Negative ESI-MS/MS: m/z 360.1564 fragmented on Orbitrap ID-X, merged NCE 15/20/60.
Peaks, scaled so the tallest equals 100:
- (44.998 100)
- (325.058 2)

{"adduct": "[M+HCOO]-", "formula": "C17H21N3O3", "smiles": "c1(CNC(=O)NCc2cccc(OC)c2)cccnc1OCC", "name": "3-[(2-ETHOXYPYRIDIN-3-YL)METHYL]-1-[(3-METHOXYPHENYL)METHYL]UREA"}
